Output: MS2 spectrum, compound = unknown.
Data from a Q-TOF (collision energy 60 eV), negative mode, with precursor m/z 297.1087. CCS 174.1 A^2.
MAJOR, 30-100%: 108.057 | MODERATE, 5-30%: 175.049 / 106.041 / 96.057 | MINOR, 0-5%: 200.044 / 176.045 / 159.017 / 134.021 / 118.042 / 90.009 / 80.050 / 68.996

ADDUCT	[M-H]-
FRAGMENTS	175.049 C7H6F3N2-; 118.042 C6H4N3-; 108.057 C5H6N3-; 106.041 C5H4N3-; 96.057 C4H6N3-; 68.996 CF3-
FORMULA	C12H13F3N6
SMILES	Cc1cc(C(F)(F)F)nc(N2CC(c3n[nH]c(C)n3)C2)n1
